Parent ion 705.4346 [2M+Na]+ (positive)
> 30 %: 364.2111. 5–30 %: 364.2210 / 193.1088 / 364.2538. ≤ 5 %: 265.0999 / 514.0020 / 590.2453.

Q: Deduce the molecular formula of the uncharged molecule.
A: C19H27N5O
Q: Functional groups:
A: lactam; secondary amine; imidazole
Q: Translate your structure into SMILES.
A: Cn1ccc(CNCC2CCC(=O)N(C3CC3)C2c2nccn2C)c1
Q: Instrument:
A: Bruker timsTOF Pro 2
Q: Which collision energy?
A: 60 eV
Q: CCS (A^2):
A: 281.1
